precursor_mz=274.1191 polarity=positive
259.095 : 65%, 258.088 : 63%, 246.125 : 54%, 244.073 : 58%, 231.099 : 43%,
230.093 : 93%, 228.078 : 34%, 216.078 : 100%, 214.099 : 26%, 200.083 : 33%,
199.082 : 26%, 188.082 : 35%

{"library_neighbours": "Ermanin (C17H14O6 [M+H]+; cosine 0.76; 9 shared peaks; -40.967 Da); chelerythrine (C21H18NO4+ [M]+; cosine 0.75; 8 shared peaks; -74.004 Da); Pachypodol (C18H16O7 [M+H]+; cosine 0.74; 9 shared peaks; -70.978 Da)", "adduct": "[M+H]+", "neutral_mass": "273.1113", "formula": "C14H15N3O3", "fragments": "259.095 C13H13N3O3+; 258.088 C13H12N3O3+; 246.125 C13H16N3O2+; 244.073 C12H10N3O3+; 230.093 C12H12N3O2+; 228.078 C12H10N3O2+; 216.078 C11H10N3O2+; 200.083 C11H10N3O+", "neutral_losses": "CH3 (a methyl radical) to 259.095; CO (carbon monoxide) to 246.125", "rdbe": "9", "smiles": "c1(-c2noc(C(C)(C)C#N)n2)ccc(OC)cc1OC", "instrument": "Bruker timsTOF Pro 2", "collision_energy": "40 eV", "ccs": "163.2"}
